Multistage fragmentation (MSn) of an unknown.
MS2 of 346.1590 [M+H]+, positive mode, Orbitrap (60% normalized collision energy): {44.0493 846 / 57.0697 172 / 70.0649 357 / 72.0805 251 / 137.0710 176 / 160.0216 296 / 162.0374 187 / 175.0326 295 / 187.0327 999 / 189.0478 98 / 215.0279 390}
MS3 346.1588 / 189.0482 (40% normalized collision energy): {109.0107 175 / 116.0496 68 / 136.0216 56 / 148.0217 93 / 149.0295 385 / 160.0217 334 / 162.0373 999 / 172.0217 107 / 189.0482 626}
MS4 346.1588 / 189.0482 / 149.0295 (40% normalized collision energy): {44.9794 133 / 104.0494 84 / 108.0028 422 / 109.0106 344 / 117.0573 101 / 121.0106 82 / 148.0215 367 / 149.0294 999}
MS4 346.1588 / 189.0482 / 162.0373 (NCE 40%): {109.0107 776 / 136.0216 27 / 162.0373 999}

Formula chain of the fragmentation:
C18H24N3O2S+, minus C8H15NO2 gives C10H9N2S+, minus C2H2N gives C8H7NS+
C18H24N3O2S+, minus C8H15NO2 gives C10H9N2S+, minus CHN gives C9H8NS+
FORMULA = C18H23N3O2S
SMILES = CCCCOCCCN1CC(=O)C(c2nc3ccccc3s2)=C1N
NAME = (Chimeric precursor selection)
